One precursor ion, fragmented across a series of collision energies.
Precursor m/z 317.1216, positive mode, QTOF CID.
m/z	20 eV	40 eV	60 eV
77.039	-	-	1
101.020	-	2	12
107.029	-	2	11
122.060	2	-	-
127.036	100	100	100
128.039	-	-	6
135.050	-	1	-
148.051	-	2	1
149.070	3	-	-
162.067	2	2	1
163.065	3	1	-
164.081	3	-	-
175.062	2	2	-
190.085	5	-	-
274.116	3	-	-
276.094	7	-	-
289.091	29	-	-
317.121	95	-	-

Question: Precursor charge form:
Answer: [M+H]+
Question: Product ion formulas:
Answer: 289.091 C14H11F2N4O+, 127.036 C7H5F2+, 107.029 C7H4F+
Question: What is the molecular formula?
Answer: C16H14F2N4O
Question: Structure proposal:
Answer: Cc1noc2ncnc(N(Cc3ccc(F)cc3F)C3CC3)c12
